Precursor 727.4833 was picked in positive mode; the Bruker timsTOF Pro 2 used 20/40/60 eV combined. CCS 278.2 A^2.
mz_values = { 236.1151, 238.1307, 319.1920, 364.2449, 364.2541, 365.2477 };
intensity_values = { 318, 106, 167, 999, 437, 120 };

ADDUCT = [2M+H]+
FORMULA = C17H29N7O2
FRAGMENTS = 364.2449 C17H30N7O2+
SMILES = COC1CN(c2ccnc(N)n2)CC1NC1CCN(C(=O)N(C)C)CC1
